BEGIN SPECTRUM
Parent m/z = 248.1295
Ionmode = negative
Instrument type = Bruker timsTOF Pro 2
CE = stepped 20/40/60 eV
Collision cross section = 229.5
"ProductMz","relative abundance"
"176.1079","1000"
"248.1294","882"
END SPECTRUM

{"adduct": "[M-H]-", "candidate_formulas": "C14H19NO3 (+1.1 ppm), C8H20N5O2P (+5.3 ppm), C7H16FN7O2 (+7.3 ppm); 8 CHNOPSFCl formulas within 10 ppm", "formula": "C14H19NO3", "name": "3-[(4-tert-butylphenyl)formamido]propanoic acid", "smiles": "c1cc(C(C)(C)C)ccc1C(=O)NCCC(=O)O"}
